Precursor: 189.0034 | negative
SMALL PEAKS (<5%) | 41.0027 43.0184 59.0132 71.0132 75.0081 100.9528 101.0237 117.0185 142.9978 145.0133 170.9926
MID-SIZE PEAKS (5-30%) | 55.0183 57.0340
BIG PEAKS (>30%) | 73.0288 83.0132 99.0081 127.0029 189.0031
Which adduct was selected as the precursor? [M-H]-
Calculate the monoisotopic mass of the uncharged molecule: 190.0114
Empirical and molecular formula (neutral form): C6H6O7
Interpreted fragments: 142.9978 C5H3O5-; 127.0029 C5H3O4-; 99.0081 C4H3O3-; 83.0132 C4H3O2-; 73.0288 C3H5O2-; 57.0340 C3H5O-; 55.0183 C3H3O-; 41.0027 C2HO-
Ring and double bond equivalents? 4
Name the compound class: Carboxylic acids and derivatives
Biosynthetic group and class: Amino acids and Peptides; Small peptides
Structure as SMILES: O=C1CC(O)(C(=O)O)C(C(=O)O)O1
Q: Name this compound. Garcinia lactone
Which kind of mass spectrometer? Orbitrap ID-X
Which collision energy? NCE 20/30/60 merged
